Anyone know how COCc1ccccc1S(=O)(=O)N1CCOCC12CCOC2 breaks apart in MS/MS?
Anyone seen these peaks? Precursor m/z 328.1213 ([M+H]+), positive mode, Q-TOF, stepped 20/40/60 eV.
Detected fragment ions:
<mass_to_charge>81.0344 83.0500 91.0551 109.0114 141.0785 155.0167 185.0274 196.0430 228.0708 296.0953</mass_to_charge>
<y>8 22 71 6 2 13 100 3 4 3</y>
<ann>"C5H5O+" "C5H7O+" "C7H7+" "C6H5S+" "C7H11NO2+" "C7H7O2S+" "C8H9O3S+" "C9H10NO2S+" "C10H14NO3S+" "C14H18NO4S+"</ann>
Collision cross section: 160.9
